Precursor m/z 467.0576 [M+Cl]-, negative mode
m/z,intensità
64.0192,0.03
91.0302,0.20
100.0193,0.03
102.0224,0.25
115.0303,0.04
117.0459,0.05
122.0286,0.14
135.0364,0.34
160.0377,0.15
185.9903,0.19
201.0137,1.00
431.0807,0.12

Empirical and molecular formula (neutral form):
C17H16F4N4O3S
Which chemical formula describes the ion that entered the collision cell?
C17H16ClF4N4O3S-
Annotated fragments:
431.0807 C17H15F4N4O3S-, 160.0377 C7H5F3N-, 135.0364 C7H4FN2-, 117.0459 C7H5N2-, 115.0303 C7H3N2-
Top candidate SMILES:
CN1c2ccc(F)cc2N(CCNC(=O)Nc2ccccc2C(F)(F)F)S1(=O)=O
Instrument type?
Orbitrap ID-X, MSn scans merged into one pseudo-MS2
Collision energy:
merged NCE 15/20/40/60
